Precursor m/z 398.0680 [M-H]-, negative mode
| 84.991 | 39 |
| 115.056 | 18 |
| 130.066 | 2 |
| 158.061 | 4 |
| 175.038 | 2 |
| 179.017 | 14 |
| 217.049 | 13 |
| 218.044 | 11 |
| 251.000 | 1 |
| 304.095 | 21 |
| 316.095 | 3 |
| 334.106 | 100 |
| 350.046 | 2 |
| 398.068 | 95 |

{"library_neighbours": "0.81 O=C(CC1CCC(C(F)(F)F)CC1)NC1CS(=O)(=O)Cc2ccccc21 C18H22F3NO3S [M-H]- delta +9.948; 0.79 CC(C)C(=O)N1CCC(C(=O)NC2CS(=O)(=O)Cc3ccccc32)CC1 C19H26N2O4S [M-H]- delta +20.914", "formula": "C18H16F3NO4S", "fragments": "334.106 C18H15F3NO2-; 304.095 C17H13F3NO-; 179.017 C9H7O2S-; 158.061 C10H8NO-; 115.056 C9H7-; 84.991 CF3O-", "groups": "amide; sulfone; benzene ring; trifluoromethyl", "smiles": "Cc1cc(C(=O)NC2CS(=O)(=O)Cc3ccccc32)ccc1OC(F)(F)F", "instrument": "Bruker timsTOF Pro 2", "collision_energy": "20/40/60 eV combined", "ccs": "191.1"}
